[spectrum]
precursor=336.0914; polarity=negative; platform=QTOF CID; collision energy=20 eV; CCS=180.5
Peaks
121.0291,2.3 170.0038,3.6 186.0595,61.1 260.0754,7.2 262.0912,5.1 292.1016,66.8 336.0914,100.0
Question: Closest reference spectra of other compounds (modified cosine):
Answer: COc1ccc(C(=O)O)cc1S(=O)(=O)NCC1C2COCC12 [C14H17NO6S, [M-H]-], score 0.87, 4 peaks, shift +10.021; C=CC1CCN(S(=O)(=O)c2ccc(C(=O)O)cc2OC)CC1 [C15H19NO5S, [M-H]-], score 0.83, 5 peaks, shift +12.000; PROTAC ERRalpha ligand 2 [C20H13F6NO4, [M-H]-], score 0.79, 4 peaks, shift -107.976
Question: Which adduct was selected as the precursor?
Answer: [M-H]-
Question: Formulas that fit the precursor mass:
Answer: C16H19NO5S (+0.8 ppm), C15H17FN3O3P (-1.4 ppm), C11H14F3N5O4 (-3.3 ppm); 74 CHNOPSFCl formulas within 10 ppm
Question: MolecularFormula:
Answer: C16H19NO5S
Question: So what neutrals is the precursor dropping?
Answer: CO2 (carbon dioxide) to 292.1016
Question: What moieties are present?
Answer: carboxylic acid, methoxy, sulfonamide, benzene ring, pyrrolidine
Question: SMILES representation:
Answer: COc1ccc(C(=O)O)cc1S(=O)(=O)N1CC2CC=CCC2C1
Question: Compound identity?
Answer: 3-[(3aR,7aS)-2,3,3a,4,7,7a-hexahydro-1H-isoindole-2-sulfonyl]-4-methoxybenzoic acid
